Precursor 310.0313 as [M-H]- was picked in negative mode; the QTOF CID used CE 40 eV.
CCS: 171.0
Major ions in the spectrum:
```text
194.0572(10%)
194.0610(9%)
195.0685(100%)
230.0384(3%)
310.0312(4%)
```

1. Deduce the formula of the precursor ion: C14H13ClNO3S-
2. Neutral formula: C14H14ClNO3S
3. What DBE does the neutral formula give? 8
4. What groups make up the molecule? methoxy; aniline nitrogen; sulfonamide; benzene ring; aryl chloride
5. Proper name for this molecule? N-(2-chloro-4-methylphenyl)-4-methoxybenzene-1-sulfonamide
6. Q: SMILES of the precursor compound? COc1ccc(S(=O)(=O)Nc2ccc(C)cc2Cl)cc1
